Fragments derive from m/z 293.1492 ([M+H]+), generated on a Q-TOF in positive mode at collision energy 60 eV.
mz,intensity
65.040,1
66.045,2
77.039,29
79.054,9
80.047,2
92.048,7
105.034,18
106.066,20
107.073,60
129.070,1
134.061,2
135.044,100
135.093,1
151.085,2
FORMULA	C15H20N2O4
SMILES	CCN(C)C(=O)C(C)NC(=O)Cc1ccc2c(c1)OCO2
